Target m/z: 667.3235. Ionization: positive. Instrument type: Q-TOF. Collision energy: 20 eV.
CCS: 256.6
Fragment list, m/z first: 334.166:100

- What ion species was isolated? [2M+H]+
- Molecular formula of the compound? C18H23NO5
